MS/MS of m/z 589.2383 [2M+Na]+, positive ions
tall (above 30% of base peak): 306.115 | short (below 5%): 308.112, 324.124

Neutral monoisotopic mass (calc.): 283.1242. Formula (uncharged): C14H21NO3S. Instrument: Bruker timsTOF Pro 2. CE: 20/40/60 eV combined. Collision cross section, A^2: 244.9.
